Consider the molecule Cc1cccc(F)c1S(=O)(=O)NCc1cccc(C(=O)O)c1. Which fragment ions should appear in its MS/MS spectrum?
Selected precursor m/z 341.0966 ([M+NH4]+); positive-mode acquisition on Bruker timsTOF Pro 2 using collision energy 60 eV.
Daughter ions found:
+++ (above 30% of base peak) | 135.044 79.055 77.039
++ (5-30%) | 117.035 107.050 107.047 90.047
